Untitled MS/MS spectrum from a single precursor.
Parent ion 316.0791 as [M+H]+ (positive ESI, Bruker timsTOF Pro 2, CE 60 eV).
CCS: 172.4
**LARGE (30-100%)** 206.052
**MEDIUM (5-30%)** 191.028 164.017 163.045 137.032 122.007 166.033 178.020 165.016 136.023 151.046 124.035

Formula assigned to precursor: C12H18N3O3S2+
Chemical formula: C12H17N3O3S2
What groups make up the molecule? sulfonamide, thiophene, pyrimidine
Can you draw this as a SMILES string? CNS(=O)(=O)Cc1nc2sc(C(C)(C)C)cc2c(=O)[nH]1
